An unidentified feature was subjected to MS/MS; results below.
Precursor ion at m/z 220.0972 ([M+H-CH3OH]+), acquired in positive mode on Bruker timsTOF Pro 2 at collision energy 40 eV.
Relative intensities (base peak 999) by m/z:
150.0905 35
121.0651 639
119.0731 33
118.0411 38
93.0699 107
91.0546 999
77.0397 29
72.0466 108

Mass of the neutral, [M+H-CH3OH]+ basis: 220.0972 + 31.0189 = 251.1161 Da
Within 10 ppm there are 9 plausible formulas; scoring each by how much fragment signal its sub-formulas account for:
C13H17NO4 +1.5 ppm, 95%
C11H19F2NOS +2.4 ppm, 59%
C7H18N5O3P +5.6 ppm, 95%
C11H14FN5O -8.4 ppm, 95%
Equal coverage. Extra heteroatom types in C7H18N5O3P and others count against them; C13H17NO4 stands (+1.5 ppm, RDBE 6).
Fragment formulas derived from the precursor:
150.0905 C9H12NO+, loss of C3H2O2
121.0651 C8H9O+, loss of C4H5NO2
119.0731 C8H9N+, loss of C4H5O3
118.0411 C8H6O+, loss of C4H8NO2
93.0699 C7H9+, loss of C5H5NO3
91.0546 C7H7+, loss of C5H7NO3; benzyl/tropylium
Fragments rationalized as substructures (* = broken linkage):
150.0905 *CNC(=O)Cc1ccccc1*
121.0651 *Cc1ccccc1OC
118.0411 *C(=O)Cc1ccccc1*
93.0699 *Cc1ccccc1*
Record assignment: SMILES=COC(=O)CCNC(=O)Cc1ccccc1OC; formula=C13H17NO4
